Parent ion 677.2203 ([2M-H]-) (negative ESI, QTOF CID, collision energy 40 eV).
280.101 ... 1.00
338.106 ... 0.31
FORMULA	C16H21NO5S
PRECURSOR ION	C32H41N2O10S2-
FRAGMENTS	338.106 C16H20NO5S-; 280.101 C14H18NO3S-
SMILES	O=C(O)COc1ccc(S(=O)(=O)N2CCC3CCCCC32)cc1
